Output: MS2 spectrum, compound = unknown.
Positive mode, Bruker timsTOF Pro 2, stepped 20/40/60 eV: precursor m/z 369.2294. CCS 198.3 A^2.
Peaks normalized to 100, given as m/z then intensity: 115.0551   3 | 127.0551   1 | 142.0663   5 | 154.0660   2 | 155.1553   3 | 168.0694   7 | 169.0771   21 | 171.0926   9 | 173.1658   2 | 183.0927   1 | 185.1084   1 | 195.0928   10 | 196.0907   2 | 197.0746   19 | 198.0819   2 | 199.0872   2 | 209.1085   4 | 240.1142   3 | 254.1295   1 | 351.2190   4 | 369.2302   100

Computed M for [M+H]+: 369.2294 - 1.0073 = 368.2221
Formula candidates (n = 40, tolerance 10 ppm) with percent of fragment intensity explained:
C21H28N4O2 +2.4 ppm, 76%
C26H28N2 -8.5 ppm, 66%
C17H24N10 +9.7 ppm, 67%
The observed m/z 351.2190 matches C21H27N4O+, which is contained in C21H28N4O2 and absent from C17H24N10.
The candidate C21H28N4O2 wins on explained fragment intensity; error +2.4 ppm, RDBE 10.
Fragment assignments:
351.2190 C21H27N4O+, loss of water (H2O)
240.1142 C14H14N3O+, loss of C7H15NO
209.1085 C14H13N2+, loss of C7H16N2O2
195.0928 C13H11N2+, loss of C8H18N2O2
171.0926 C11H11N2+, loss of C10H18N2O2
169.0771 C11H9N2+, loss of C10H20N2O2
168.0694 C11H8N2+, loss of C10H21N2O2
Substructure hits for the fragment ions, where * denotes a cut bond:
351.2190 *C(C)(C)CN1CCN(C(=O)c2ccnc(-c3ccccc3)c2N)C(C)C1
171.0926 *c1ccnc(-c2ccccc2)c1N
169.0771 *c1ccnc(-c2ccccc2)c1N
168.0694 *c1ccnc(-c2ccccc2)c1N
Assigned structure CC1CN(CC(C)(C)O)CCN1C(=O)c1ccnc(-c2ccccc2)c1N; molecular formula C21H28N4O2.
